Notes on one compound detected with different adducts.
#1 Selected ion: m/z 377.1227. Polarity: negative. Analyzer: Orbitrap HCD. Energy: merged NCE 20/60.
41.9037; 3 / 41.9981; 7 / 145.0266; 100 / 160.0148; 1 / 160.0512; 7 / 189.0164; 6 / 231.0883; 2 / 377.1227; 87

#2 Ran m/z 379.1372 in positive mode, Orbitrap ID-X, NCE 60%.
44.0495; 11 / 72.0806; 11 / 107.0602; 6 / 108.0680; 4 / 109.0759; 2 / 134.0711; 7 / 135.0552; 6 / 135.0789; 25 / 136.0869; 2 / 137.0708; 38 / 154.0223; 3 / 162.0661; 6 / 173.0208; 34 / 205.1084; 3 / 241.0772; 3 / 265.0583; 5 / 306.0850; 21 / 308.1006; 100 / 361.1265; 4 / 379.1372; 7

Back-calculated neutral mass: 378.1300 from 377.1227 as [M-H]-, 378.1299 from 379.1372 as [M+H]+.
1. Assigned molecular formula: C18H17F3N4O2
2. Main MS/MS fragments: from the [M+H]+ precursor, 308.1006 C15H13F3N3O+; 306.0850 C15H11F3N3O+; 173.0208 C8H4F3O+; 135.0789 C7H9N3+; 72.0806 C4H10N+
3. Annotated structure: CCN1CCN(c2ccc(NC(=O)c3ccc(C(F)(F)F)cc3)cn2)C1=O
